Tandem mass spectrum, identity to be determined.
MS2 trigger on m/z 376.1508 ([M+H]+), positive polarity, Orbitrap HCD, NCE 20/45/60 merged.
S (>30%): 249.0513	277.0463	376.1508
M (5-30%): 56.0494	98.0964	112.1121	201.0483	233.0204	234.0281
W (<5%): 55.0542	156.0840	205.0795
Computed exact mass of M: 375.1439. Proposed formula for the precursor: C19H26N3OS2+. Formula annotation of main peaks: 277.0463 C13H13N2OS2+, 249.0513 C12H13N2S2+, 201.0483 C11H9N2S+, 112.1121 C7H14N+, 98.0964 C6H12N+. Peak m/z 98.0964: C6H12N+. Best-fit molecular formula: C19H25N3OS2. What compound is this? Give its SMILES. CC1CCN(C(=O)CSc2ncnc3sc4c(c23)CCC(C)C4)CC1.
